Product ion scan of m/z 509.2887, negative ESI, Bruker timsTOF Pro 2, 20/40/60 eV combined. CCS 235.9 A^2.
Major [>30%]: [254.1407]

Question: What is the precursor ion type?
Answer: [2M-H]-
Question: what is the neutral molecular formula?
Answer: C13H21NO4
Question: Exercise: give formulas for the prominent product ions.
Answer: 254.1407 C13H20NO4-
